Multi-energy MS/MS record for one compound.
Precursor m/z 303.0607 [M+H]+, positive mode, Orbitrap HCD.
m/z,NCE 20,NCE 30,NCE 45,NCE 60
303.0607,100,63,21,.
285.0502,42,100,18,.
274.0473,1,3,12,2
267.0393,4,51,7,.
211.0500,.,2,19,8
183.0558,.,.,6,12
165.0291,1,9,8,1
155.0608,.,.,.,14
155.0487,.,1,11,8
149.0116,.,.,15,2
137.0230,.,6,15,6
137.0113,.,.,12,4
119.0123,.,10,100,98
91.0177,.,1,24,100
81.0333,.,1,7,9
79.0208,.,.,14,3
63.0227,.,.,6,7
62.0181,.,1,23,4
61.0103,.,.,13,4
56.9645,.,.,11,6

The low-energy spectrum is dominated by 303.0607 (C14H11N2O6+), the high-energy spectrum by 91.0177 (C6H3O+).
1. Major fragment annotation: 285.0502 C14H9N2O5+, 267.0393 C14H7N2O4+, 211.0500 C12H7N2O2+, 183.0558 C11H7N2O+, 137.0230 C7H5O3+, 119.0123 C7H3O2+, 91.0177 C6H3O+
2. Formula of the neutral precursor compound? C14H10N2O6
3. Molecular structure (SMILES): O=C(O)c1cc(N=Nc2ccc(O)c(C(=O)O)c2)ccc1O
4. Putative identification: Olsalazine
